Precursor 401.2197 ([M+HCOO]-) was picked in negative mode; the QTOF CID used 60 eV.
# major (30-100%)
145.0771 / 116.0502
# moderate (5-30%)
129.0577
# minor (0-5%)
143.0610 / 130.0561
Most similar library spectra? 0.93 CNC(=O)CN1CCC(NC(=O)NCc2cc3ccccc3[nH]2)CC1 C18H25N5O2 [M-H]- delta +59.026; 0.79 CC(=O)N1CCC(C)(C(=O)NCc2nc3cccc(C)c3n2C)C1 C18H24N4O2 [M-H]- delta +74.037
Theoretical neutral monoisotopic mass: 356.2212
Top-ranked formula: C20H28N4O2
What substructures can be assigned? alcohol; tertiary amine; urea; benzene ring; indole; piperidine
What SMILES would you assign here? C1CCC(N2CCC(NC(=O)NCc3cc4ccccc4[nH]3)CC2)C1O
